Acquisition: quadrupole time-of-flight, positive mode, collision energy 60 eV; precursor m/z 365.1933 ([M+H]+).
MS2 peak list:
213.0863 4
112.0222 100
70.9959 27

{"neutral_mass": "364.1845", "formula": "C17H25FN6S", "smiles": "Cc1nc(CN2CC(F)CC2CN(C)Cc2nc(C3CC3)n[nH]2)cs1"}
